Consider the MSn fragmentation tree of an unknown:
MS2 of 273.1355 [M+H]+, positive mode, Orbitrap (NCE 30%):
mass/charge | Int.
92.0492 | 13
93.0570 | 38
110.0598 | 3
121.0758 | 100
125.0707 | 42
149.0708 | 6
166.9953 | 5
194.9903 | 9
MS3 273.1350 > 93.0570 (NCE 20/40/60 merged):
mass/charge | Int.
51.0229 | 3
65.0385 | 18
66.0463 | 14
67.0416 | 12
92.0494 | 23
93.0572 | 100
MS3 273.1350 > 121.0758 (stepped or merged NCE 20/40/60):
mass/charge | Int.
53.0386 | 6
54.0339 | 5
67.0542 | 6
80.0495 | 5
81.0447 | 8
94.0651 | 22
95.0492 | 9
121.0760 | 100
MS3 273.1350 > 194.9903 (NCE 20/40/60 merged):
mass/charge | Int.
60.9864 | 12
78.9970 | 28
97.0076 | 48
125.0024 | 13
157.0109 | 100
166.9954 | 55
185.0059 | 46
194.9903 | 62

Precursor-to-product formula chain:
C14H17N4O2+ -(C8H10N3O2)-> C6H7N+
C14H17N4O2+ -(C7H8N2O2)-> C7H9N2+
1. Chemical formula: C14H16N4O2
2. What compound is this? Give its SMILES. O=C(NOCc1cccnc1)C1CCCc2cn[nH]c21
